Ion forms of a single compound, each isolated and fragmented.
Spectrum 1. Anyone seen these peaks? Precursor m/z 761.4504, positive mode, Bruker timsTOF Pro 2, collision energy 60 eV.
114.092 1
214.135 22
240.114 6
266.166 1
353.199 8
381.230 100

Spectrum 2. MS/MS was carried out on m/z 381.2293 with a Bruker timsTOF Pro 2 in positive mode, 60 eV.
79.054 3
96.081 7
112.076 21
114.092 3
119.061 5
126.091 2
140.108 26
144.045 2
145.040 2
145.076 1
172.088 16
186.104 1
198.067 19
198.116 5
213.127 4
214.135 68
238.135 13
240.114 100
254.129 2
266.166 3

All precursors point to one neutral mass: 380.2216 from 761.4504 as [2M+H]+, 380.2220 from 381.2293 as [M+H]+.
Q: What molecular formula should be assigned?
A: C22H28N4O2
Q: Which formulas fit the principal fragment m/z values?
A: from the [2M+H]+ precursor, 381.230 C22H29N4O2+; 353.199 C20H25N4O2+; 240.114 C14H14N3O+; 214.135 C13H16N3+
Q: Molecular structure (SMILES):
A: O=C(Nc1ccc(-c2ncc3n2CCCC3)cc1)C1(N2CCOCC2)CCC1
